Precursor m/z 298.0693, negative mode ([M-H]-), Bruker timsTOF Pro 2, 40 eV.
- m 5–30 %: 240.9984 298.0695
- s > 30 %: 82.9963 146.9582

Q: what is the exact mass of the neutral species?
299.0762
Identify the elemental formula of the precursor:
C12H16N3O2S2-
For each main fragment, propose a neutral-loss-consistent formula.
240.9984 C8H7N3O2S2-, 146.9582 C4H3O2S2-, 82.9963 C4H3S-
What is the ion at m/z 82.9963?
C4H3S-
Which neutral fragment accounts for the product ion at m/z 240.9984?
C4H9
Suggest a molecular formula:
C12H17N3O2S2
What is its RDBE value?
6
Substructures:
sulfonamide, thiophene, pyrazole
Write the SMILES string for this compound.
c1ccsc1S(=O)(=O)Nc1cc(CC(C)(C)C)[nH]n1
